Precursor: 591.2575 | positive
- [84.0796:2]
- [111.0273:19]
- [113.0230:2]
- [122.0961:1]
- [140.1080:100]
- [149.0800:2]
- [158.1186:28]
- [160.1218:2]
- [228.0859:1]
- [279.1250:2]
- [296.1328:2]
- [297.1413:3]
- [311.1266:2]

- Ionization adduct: [2M+H]+
- Anyone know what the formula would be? C15H21NO3S
- MS2 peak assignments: 158.1186 C8H16NO2+; 140.1080 C8H14NO+; 111.0273 C6H7S+
- Enter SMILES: Cc1ccc(CC(=O)N2CCCCC2CCC(=O)O)s1
- Which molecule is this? 3-{1-[2-(5-methylthiophen-2-yl)acetyl]piperidin-2-yl}propanoic acid
- Instrument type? Bruker timsTOF Pro 2
- Collision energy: 60 eV
- CCS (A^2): 229.9
